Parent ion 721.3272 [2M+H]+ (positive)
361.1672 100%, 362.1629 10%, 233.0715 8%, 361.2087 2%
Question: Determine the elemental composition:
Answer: C21H20N4O2
Question: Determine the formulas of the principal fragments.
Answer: 361.1672 C21H21N4O2+, 233.0715 C15H9N2O+
Question: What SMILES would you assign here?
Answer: NC(=O)C1CCN(C(=O)c2cc(-c3ccncc3)nc3ccccc23)CC1
Question: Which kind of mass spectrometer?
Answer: Bruker timsTOF Pro 2
Question: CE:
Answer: stepped 20/40/60 eV
Question: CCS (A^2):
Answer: 268.7
